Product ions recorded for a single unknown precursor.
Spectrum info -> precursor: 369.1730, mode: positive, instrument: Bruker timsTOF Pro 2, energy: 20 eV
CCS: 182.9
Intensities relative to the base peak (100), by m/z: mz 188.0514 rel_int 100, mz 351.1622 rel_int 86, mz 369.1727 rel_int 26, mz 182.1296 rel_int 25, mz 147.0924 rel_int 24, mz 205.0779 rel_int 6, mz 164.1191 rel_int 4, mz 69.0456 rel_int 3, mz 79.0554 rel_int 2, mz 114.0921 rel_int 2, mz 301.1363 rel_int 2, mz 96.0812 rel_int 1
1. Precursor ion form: [M+H]+
2. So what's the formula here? C20H21FN4O2
3. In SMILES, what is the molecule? O=C(NC1CC(Cn2cccn2)CC1O)c1c[nH]cc1-c1ccccc1F
